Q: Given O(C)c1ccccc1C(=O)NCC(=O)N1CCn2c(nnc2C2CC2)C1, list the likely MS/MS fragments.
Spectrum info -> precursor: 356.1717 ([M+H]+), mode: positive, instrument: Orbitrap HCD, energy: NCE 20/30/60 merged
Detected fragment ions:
77.0382 (4), 79.0539 (5), 95.0488 (14), 105.0444 (2), 135.0437 (100), 164.0704 (2), 165.1132 (34), 192.0652 (6), 356.1707 (31)
